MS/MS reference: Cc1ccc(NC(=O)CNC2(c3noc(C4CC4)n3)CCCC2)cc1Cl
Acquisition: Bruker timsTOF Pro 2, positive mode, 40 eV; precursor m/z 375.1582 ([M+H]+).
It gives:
tall (above 30% of base peak): 96.0811 [C6H10N+]
medium (5-30%): 109.0765 [C6H9N2+],142.0421 [C7H9ClN+],265.1107 [C14H18ClN2O+]
short (below 5%): 67.0546 [C5H7+],124.0760 [C7H10NO+],177.1028 [C10H13N2O+]
